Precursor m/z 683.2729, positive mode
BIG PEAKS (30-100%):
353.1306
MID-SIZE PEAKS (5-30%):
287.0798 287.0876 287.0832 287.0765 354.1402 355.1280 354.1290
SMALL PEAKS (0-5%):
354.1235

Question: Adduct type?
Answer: [2M+Na]+
Question: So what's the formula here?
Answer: C18H22N2O2S
Question: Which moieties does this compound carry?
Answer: imide; thiazole
Question: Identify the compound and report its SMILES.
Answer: CC(c1nc(C(C)(C)C)cs1)N1C(=O)C2C3C=CC(C3)C2C1=O
Question: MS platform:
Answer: Bruker timsTOF Pro 2
Question: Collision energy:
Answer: 40 eV
Question: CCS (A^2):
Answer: 247.2
